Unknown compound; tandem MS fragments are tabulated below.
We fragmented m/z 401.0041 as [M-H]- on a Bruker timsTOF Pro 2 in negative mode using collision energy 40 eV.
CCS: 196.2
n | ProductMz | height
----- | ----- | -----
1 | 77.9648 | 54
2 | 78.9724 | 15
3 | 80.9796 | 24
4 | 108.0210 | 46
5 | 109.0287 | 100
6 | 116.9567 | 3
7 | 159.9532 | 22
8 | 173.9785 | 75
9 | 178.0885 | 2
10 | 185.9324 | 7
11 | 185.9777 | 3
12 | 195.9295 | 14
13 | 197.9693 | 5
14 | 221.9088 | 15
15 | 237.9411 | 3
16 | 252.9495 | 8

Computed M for [M-H]-: 401.0041 + 1.0073 = 402.0114
Mass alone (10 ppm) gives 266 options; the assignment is C15H15ClN2O5S2, error +0.7 ppm, RDBE 9.
Product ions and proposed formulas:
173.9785 C6H5ClNOS-, loss of C9H9NO4S
159.9532 C4H2NO2S2-, loss of C11H12ClNO3
109.0287 C6H5O2-, loss of C9H9ClN2O3S2
80.9796 C4HS-, loss of C11H13ClN2O5S
77.9648 NO2S-, loss of C15H14ClNO3S
Pieces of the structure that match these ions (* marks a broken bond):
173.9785 *c1sc(Cl)cc1C(=O)N(*)C
159.9532 *c1cc(*)c(S(N)(=O)=O)s1
109.0287 *Oc1ccccc1O*
77.9648 *S(N)(=O)=O
ID: C1(CN(C)C(=O)c2cc(Cl)sc2S(N)(=O)=O)COc2ccccc2O1  FORMULA: C15H15ClN2O5S2
